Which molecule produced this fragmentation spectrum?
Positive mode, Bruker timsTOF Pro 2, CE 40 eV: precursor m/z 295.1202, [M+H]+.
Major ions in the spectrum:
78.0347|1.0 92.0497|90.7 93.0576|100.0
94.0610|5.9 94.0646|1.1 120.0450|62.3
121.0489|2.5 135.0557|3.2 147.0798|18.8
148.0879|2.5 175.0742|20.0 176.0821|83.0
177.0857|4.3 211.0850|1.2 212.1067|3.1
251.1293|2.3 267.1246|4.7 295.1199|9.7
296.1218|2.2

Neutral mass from [M+H]+: 295.1202 - 1.0073 = 294.1129 Da.
Only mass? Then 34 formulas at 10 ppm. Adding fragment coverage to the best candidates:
C13H15FN4O3 +0.4 ppm, 95%
C16H14N4O2 +4.2 ppm, 96%
C13H18N4O2S -7.2 ppm, 95%
C11H14F4N4O +8.7 ppm, 73%
C9H11FN10O +9.5 ppm, 93%
Candidate C16H14N4O2 preferred (+4.2 ppm, RDBE 12); candidates such as C13H15FN4O3 achieve the same coverage only with more heteroatom kinds.
Main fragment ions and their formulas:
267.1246 C15H15N4O+, loss of carbon monoxide (CO)
176.0821 C9H10N3O+, loss of C7H5NO
120.0450 C7H6NO+, loss of C9H9N3O
93.0576 C6H7N+, loss of C10H8N3O2
92.0497 C6H6N+, loss of C10H9N3O2
Solution: 4-(1-methyl-1H-1,2,4-triazol-3-yl)phenyl 2-methylpyridine-3-carboxylate (C16H14N4O2), SMILES Cc1ncccc1C(=O)Oc1ccc(-c2ncn(C)n2)cc1.
